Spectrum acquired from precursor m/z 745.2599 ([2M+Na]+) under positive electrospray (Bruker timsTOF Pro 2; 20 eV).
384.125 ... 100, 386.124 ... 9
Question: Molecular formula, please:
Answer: C19H23NO4S
